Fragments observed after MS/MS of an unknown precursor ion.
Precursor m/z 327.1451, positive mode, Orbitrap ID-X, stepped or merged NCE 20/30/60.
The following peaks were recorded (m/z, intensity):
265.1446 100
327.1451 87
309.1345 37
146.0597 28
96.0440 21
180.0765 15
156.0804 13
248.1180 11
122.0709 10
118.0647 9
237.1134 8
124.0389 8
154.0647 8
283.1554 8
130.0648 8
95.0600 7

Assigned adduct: [M+H]+. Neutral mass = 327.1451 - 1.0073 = 326.1378 Da.
Only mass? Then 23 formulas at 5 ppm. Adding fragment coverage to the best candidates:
C17H18N4O3 -0.2 ppm, 100%
C9H19F5N4O3 +0.3 ppm, 54%
C14H19FN4O4 -3.7 ppm, 94%
The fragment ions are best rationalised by C17H18N4O3 (delta -0.2 ppm, RDBE 11).
Major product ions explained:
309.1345 C17H17N4O2+, loss of water (H2O)
265.1446 C16H17N4+, loss of CH2O3
180.0765 C8H10N3O2+, loss of C9H9NO
156.0804 C11H10N+, loss of C6H9N3O3
146.0597 C9H8NO+, loss of C8H11N3O2
122.0709 C6H8N3+, loss of C11H11NO3
118.0647 C8H8N+, loss of C9H11N3O3
These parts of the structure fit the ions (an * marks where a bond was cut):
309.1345 *C(=O)c1cc(C)nc(N2CCCC(C(=O)c3ccccn3)C2)n1
Correct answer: Cc1cc(C(=O)O)nc(N2CCCC(C(=O)c3ccccn3)C2)n1 with formula C17H18N4O3
